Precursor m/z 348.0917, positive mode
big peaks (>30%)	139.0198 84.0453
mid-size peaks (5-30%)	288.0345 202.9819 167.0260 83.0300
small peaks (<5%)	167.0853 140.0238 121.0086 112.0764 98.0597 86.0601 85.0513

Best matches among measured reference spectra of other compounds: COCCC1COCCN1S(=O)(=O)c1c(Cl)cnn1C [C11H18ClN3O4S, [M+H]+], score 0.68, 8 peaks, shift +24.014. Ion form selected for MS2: [M+H]+. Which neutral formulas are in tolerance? C14H18FNO6S (+1.5 ppm), C15H14FN5O2S (-2.3 ppm), C16H15FN3O3P (+2.6 ppm), C15H11F6N3 (-3.7 ppm), C18H10FN5O2 (+7.4 ppm); 84 CHNOPSFCl formulas within 10 ppm. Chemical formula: C14H18FNO6S. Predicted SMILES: c1c(S(=O)(=O)N2CCOCC2CCOC)ccc(C(=O)O)c1F. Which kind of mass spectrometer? Bruker timsTOF Pro 2. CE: 40 eV. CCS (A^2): 170.2.
